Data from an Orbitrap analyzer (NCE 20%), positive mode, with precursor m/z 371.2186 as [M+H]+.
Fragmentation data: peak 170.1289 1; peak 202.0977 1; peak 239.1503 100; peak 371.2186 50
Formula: C19H26N6O2
Smiles: Cc1nc2ccccc2n1CCNC(=O)N1CCC(N2CCNC2=O)CC1
